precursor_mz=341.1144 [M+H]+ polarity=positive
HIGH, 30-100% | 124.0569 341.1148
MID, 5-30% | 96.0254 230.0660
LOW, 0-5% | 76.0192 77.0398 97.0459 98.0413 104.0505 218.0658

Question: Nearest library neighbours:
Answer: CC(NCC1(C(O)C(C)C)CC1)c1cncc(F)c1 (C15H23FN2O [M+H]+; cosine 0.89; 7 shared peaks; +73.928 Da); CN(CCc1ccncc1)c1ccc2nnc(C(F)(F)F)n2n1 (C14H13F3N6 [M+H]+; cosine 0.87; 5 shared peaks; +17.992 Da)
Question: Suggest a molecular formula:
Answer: C14H12F4N6
Question: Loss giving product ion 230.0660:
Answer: C6H6FN
Question: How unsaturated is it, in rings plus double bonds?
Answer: 10
Question: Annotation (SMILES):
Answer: Cc1cc(NCCc2ccc(F)cn2)n2nc(C(F)(F)F)nc2n1
Question: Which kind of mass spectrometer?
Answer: Bruker timsTOF Pro 2
Question: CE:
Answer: 20/40/60 eV combined
Question: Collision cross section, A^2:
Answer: 172.8
